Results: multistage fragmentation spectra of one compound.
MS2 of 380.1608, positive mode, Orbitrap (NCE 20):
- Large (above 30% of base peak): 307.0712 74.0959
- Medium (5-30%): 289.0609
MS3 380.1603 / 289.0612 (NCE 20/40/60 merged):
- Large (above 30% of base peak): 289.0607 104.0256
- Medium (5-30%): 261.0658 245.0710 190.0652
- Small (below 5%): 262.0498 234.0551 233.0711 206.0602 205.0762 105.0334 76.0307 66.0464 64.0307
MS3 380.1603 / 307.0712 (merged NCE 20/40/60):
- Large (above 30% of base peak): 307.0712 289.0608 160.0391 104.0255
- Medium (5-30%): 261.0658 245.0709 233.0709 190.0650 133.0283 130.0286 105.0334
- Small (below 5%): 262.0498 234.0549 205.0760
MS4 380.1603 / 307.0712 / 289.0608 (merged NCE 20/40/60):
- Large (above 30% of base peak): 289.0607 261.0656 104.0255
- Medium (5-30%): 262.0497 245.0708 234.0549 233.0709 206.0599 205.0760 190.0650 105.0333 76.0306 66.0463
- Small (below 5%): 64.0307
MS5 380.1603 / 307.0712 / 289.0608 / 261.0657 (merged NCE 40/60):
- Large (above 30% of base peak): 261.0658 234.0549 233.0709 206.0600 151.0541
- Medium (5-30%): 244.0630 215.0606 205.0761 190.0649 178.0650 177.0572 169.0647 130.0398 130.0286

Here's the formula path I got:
C21H22N3O4+, minus C4H13NO gives C17H9N2O3+
C21H22N3O4+, minus C4H11N gives C17H11N2O4+, minus H2O gives C17H9N2O3+, minus CO gives C16H9N2O2+
- Adduct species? [M+H]+
- What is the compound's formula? C21H21N3O4
- Propose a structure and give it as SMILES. CCN(CC)C(=O)c1ccccc1NC(=O)CN1C(=O)c2ccccc2C1=O
- State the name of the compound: 2-{[(1,3-dioxo-1,3-dihydro-2H-isoindol-2-yl)acetyl]amino}-N,N-diethylbenzamide
